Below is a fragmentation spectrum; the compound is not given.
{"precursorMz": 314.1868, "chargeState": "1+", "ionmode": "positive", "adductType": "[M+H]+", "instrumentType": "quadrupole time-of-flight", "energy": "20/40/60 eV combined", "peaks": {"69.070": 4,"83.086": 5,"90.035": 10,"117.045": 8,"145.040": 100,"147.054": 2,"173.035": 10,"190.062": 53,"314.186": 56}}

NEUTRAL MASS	313.1790
PRECURSOR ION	C18H24N3O2+
FRAGMENTS	190.062 C9H8N3O2+; 173.035 C9H5N2O2+; 145.040 C8H5N2O+; 117.045 C7H5N2+; 83.086 C6H11+
FORMULA	C18H23N3O2
RDBE	9
GROUPS	amide, benzene ring, pyrimidine
SMILES	C1CC(CCC)CCC1NC(=O)c1nc2ccccc2c(=O)[nH]1
